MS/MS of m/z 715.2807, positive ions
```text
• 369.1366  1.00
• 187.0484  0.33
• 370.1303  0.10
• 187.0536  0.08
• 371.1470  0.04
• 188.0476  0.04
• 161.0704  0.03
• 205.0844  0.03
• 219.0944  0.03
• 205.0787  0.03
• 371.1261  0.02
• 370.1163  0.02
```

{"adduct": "[2M+Na]+", "neutral_mass": "346.1463", "formula": "C17H22N4O2S", "smiles": "COc1cccc(CNC(=O)N(C)C2CCCc3nc(C)sc32)n1", "name": "1-[(6-methoxypyridin-2-yl)methyl]-3-methyl-3-(2-methyl-4,5,6,7-tetrahydro-1,3-benzothiazol-7-yl)urea", "instrument": "Bruker timsTOF Pro 2", "collision_energy": "60 eV", "ccs": "254.2"}
